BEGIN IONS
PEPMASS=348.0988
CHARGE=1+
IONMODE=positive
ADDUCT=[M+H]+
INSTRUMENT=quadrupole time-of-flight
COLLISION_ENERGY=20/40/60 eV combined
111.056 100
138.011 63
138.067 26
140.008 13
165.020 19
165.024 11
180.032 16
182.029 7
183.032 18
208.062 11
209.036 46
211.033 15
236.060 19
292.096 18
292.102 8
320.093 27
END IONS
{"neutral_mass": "347.0898", "candidate_formulas": "C20H9N7 (-1.2 ppm), C10H20Cl2FN5O3 (-3.5 ppm), C14H14ClN7O2 (+5.1 ppm); 90 CHNOPSFCl formulas within 10 ppm", "formula": "C14H14ClN7O2", "precursor_ion": "C14H15ClN7O2+", "smiles": "n1(CC(=O)NC(C)c2nc(C)no2)nnc(-c2ccc(Cl)cc2)n1"}
